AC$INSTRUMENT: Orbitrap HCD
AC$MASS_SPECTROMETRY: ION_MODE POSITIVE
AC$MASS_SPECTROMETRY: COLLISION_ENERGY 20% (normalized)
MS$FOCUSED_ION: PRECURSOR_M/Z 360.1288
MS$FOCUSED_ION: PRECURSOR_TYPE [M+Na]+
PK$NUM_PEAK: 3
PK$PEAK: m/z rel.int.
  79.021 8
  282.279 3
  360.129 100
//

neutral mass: 337.1402
candidate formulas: C14H25ClFN3OS (+1.5 ppm), C17H18F3N3O (-1.8 ppm), C10H15F4N9 (+2.7 ppm); 22 CHNOPSFCl formulas within 5 ppm
formula: C17H18F3N3O
